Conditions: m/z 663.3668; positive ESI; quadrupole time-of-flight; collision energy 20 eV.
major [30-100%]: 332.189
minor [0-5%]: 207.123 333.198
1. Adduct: [2M+H]+
2. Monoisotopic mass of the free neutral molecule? 331.1808
3. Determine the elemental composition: C17H22FN5O
